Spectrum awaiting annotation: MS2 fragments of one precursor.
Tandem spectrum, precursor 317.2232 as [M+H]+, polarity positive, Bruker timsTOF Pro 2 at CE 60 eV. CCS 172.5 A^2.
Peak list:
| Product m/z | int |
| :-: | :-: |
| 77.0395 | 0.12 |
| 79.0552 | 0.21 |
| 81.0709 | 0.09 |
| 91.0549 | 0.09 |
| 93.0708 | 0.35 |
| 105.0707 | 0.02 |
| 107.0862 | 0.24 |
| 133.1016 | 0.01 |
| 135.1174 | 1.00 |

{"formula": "C19H28N2O2", "groups": "amide, nitrile", "smiles": "CC1OCCC1C(=O)N(CCC#N)C12CC3CC(CC(C3)C1)C2"}
